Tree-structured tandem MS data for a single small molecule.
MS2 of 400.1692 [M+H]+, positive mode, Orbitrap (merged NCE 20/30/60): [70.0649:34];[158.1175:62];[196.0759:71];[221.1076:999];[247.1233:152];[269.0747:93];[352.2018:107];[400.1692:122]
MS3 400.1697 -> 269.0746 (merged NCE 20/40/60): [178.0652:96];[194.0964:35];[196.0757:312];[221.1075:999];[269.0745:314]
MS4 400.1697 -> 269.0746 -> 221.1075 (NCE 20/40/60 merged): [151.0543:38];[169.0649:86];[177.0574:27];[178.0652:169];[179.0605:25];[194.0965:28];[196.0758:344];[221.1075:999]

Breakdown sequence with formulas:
C21H26N3O3S+ -(C6H13NO2)-> C15H13N2OS+ -(OS)-> C15H13N2+
FORMULA: C21H25N3O3S
SMILES: [O-][S+]1c2ccccc2N=C(N2CCN(CCOCCO)CC2)c2ccccc21
NAME: Quetiapine Sulfoxide
